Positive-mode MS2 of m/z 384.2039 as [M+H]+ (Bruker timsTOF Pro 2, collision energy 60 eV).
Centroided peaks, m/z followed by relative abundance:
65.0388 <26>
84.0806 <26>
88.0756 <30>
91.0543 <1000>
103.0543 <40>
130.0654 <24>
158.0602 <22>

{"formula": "C20H25N5O3", "smiles": "O=C(c1cn(Cc2ccccc2)nn1)N1CCCC(C(=O)N2CCOCC2)C1"}
